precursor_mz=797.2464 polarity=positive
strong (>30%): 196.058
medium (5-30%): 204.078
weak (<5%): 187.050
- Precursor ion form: [2M+H]+
- What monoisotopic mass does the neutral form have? 398.1190
- Candidate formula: C20H16F2N4O3
- RDB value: 14
- Connectivity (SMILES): Cc1nnc(-c2cccc(C(=O)NC3CC(=O)N(c4c(F)cccc4F)C3)c2)o1
- Which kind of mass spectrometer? Bruker timsTOF Pro 2
- CE: 60 eV
- Collision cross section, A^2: 271.5
